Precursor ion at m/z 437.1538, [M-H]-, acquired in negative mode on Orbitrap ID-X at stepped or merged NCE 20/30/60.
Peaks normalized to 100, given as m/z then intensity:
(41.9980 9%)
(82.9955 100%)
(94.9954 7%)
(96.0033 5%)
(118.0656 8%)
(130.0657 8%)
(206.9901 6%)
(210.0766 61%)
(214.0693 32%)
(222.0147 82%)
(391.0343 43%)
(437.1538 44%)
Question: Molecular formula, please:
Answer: C24H26N2O4S
Question: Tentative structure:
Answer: COc1cc(C(=O)NCC(c2cccs2)N2CCc3ccccc32)cc(OC)c1OC
